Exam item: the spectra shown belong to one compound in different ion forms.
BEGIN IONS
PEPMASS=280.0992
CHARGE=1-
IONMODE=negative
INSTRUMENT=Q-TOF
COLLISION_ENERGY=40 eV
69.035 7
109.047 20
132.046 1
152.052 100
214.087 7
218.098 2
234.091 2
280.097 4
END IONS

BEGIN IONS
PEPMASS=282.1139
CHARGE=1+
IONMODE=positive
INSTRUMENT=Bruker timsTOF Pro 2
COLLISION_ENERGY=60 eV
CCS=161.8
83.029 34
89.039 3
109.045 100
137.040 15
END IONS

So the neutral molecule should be 281.1065 from 280.0992 as [M-H]-, 281.1066 from 282.1139 as [M+H]+.
- Molecular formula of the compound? C14H16FNO4
- Main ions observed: from the [M-H]- precursor, 214.087 C13H12NO2-; 152.052 C8H7FNO-; 109.047 C7H6F-; 69.035 C4H5O-
- Structure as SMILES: Cc1cc(F)ccc1C(=O)N1CCC(O)(C(=O)O)CC1
